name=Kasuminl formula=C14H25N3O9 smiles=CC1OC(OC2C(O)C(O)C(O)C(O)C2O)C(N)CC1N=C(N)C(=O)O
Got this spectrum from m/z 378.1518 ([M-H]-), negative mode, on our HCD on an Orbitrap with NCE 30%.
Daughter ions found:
378.151 22 C14H24N3O9-
179.055 11 C6H11O6-
172.108 77 C7H14N3O2-
161.045 100 C6H9O5-
154.098 13 C7H12N3O-
128.071 12 C6H10NO2-
110.060 13 C6H8NO-
101.024 10 C4H5O3-
